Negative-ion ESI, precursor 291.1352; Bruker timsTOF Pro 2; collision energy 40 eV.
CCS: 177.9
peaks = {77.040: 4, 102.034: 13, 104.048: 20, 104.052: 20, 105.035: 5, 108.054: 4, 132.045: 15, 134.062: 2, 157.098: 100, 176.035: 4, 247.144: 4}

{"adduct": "[M-H]-", "formula": "C15H20N2O4", "name": "4-({[3-(methoxymethyl)pyrrolidine-1-carbonyl]amino}methyl)benzoic acid", "smiles": "COCC1CCN(C(=O)NCc2ccc(C(=O)O)cc2)C1"}
